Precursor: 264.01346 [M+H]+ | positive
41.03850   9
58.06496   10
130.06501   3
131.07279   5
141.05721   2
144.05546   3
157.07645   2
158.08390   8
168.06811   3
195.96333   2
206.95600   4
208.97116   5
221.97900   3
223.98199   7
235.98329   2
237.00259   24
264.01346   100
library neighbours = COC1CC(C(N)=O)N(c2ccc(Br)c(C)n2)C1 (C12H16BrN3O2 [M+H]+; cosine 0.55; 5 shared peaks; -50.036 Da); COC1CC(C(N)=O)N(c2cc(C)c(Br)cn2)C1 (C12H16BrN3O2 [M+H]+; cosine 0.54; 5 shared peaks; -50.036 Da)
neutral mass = 263.0058
formula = C11H10BrN3
precursor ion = C11H11BrN3+
fragments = 223.98199 C8H7BrN3+, 208.97116 C8H6BrN2+, 206.95600 C8H4BrN2+, 58.06496 C3H8N+, 41.03850 C3H5+
class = Organoheterocyclic compounds > Diazanaphthalenes > Benzodiazines
smiles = C=CCNc1ncnc2ccc(Br)cc12
name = SMER28
instrument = Orbitrap ID-X
collision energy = NCE 20/45/60 merged
